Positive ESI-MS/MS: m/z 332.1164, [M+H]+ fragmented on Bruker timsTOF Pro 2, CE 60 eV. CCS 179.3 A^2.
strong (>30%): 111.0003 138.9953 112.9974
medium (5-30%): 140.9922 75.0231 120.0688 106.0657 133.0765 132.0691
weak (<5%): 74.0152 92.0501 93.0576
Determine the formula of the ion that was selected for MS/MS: C17H19ClN3O2+. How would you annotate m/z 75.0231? C6H3+. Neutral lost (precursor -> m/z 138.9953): C10H15N3O. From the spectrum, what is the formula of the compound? C17H18ClN3O2. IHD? 10. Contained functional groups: amide, aniline nitrogen, benzene ring, pyridine, morpholine, aryl chloride. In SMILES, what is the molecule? O=C(NCc1cccc(N2CCOCC2)n1)c1ccc(Cl)cc1.
